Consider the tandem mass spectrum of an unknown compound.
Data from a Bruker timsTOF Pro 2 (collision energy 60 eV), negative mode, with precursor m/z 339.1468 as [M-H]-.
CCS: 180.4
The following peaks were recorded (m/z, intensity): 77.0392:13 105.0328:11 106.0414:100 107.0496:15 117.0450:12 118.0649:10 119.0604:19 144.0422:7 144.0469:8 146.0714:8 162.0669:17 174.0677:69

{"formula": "C18H20N4O3", "smiles": "COc1ccccc1CC(=O)NCc1c(C)nc2cc(=O)[nH]n2c1C"}
